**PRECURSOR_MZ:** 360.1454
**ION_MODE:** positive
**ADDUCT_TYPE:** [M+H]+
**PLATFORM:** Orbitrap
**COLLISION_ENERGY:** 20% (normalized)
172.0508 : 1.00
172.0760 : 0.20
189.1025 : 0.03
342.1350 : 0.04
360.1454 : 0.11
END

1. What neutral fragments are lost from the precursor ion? H2O (water) to 342.1350
2. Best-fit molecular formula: C20H17N5O2
3. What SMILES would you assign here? c1cccc(-n2cncn2)c1C(=O)NCCc1coc(-c2ccccc2)n1
